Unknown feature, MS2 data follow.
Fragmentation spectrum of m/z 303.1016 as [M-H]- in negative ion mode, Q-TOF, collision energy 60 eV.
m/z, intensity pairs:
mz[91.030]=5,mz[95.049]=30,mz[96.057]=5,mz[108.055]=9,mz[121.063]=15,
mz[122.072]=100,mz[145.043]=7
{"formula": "C15H17ClN4O", "smiles": "C(=O)(c1ccc(Cl)c(C)c1)N1CCC(c2n[nH]c(C)n2)C1", "name": "3-[1-(4-chloro-3-methylbenzoyl)pyrrolidin-3-yl]-5-methyl-1H-1,2,4-triazole"}
